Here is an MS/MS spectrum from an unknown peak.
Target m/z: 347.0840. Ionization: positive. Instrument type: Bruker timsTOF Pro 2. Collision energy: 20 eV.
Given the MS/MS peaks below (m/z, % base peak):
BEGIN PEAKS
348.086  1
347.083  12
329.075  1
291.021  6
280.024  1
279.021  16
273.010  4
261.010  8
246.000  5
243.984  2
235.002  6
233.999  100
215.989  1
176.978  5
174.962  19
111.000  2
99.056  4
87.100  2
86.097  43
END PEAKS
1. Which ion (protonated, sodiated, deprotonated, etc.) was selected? [M+H]+
2. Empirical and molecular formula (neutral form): C14H19ClN2O4S
3. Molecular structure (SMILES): CC1(C)CC1NC(=O)C(CO)NS(=O)(=O)c1ccc(Cl)cc1
